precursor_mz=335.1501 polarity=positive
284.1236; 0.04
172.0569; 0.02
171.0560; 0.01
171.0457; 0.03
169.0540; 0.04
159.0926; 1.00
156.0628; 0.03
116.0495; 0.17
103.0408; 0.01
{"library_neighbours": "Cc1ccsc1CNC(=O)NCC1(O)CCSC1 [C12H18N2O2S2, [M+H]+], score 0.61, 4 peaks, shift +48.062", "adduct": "[M+H]+", "formula": "C19H18N4O2", "fragments": "159.0926 C10H11N2+; 116.0495 C8H6N+", "groups": "methoxy; tertiary amine; nitrile; benzene ring", "smiles": "COc1ccccc1-c1noc(CN(C)Cc2ccc(C#N)cc2)n1", "instrument": "Bruker timsTOF Pro 2", "collision_energy": "20 eV", "ccs": "168.6"}
